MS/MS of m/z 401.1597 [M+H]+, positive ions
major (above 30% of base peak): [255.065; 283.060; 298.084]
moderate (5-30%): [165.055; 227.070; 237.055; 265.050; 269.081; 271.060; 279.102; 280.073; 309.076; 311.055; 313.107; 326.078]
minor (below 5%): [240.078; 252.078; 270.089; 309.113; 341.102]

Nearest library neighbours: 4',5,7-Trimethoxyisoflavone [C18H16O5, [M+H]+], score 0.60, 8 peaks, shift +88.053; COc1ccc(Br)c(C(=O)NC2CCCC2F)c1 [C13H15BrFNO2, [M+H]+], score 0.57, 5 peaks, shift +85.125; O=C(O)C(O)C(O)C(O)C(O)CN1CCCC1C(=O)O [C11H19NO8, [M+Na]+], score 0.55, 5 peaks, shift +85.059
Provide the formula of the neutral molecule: C22H24O7
Likely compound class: Phenylpropanoids and polyketides > Tannins
Structure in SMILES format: COC1=C(OC)C(=O)C23C(=C1)CC(C)C2(C)C(O)c1cc2c(c(OC)c13)OCO2
So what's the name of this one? Heteroclitin G
Which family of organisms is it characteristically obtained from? Schisandraceae
MS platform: Orbitrap ID-X
Energy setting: NCE 60%
